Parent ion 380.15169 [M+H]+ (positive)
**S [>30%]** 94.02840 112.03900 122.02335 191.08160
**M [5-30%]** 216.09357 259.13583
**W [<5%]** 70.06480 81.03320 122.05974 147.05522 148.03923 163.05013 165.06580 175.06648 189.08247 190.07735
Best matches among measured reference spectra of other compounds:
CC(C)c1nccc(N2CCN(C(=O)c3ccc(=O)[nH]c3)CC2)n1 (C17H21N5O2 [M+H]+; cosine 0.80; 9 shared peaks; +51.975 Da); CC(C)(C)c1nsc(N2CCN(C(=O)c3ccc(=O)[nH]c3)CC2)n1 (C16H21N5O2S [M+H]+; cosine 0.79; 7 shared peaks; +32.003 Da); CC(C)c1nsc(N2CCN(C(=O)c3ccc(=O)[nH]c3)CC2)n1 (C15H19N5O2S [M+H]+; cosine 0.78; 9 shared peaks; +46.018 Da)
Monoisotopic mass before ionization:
379.1445
Formula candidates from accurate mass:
C20H18FN5O2 (-0.1 ppm), C11H21N7O8 (-2.0 ppm), C14H29Cl2F2N3S (+4.4 ppm); 48 CHNOPSFCl formulas within 5 ppm
Molecular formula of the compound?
C20H18FN5O2
Functional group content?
amide; benzene ring; pyridine; piperazine; pyrimidine; aryl fluoride
Translate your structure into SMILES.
O=C(c1cncc(O)c1)N1CCN(c2ncnc(-c3ccccc3)c2F)CC1
Instrument:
Orbitrap ID-X
Which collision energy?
60% (normalized)
